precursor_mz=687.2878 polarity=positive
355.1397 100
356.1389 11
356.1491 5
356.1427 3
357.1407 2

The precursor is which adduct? [2M+Na]+
Composition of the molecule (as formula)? C16H20N4O4
Degree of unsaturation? 9
Instrument: Bruker timsTOF Pro 2
Energy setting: 40 eV
CCS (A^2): 247.9
